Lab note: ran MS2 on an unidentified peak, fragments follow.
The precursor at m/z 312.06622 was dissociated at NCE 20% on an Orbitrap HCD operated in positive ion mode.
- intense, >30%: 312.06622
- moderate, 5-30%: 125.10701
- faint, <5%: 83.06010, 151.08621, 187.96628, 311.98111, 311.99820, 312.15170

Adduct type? [M+H]+. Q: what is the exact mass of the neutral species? 311.0592. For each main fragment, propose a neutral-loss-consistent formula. 125.10701 C7H13N2+. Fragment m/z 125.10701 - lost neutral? C7H3Cl2NO. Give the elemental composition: C14H15Cl2N3O. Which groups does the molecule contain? amide; benzene ring; pyrazole; aryl chloride. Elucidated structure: CCCc1cc(C(=O)Nc2cccc(Cl)c2Cl)n(C)n1.
